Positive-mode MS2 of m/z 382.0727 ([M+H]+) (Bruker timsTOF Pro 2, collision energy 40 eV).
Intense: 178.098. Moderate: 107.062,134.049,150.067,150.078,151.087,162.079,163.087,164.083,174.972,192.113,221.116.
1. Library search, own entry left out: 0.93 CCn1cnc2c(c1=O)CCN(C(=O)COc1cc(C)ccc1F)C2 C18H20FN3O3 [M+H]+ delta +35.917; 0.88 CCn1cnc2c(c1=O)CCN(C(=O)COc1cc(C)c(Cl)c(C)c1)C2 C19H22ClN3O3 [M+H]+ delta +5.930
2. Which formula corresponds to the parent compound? C17H17Cl2N3O3
3. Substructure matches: amide, benzene ring, pyrimidine, aryl chloride
4. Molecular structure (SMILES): c12ncn(CC)c(=O)c1CCN(C(=O)COc1cc(Cl)cc(Cl)c1)C2
